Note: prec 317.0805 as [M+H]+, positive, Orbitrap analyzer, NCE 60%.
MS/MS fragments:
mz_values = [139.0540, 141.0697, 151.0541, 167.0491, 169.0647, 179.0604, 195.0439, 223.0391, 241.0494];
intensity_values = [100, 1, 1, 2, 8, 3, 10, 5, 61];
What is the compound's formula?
C20H12O4
Structure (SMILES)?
O=C(Oc1ccccc1)c1cc2c(ccc3ccccc32)oc1=O
